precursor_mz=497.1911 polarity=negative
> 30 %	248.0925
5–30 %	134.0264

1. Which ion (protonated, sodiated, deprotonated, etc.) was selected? [2M-H]-
2. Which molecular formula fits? C13H15NO4
3. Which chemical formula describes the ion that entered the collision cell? C26H29N2O8-
4. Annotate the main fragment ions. 248.0925 C13H14NO4-, 134.0264 C7H4NO2-
5. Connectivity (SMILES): CCOc1ccc(N2CC(C(=O)O)CC2=O)cc1
6. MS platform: Bruker timsTOF Pro 2
7. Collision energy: 20/40/60 eV combined
